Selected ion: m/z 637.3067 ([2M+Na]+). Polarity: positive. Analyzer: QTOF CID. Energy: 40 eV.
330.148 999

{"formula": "C17H22FNO3", "precursor_ion": "C34H44F2N2NaO6+", "fragments": "330.148 C17H22FNNaO3+"}
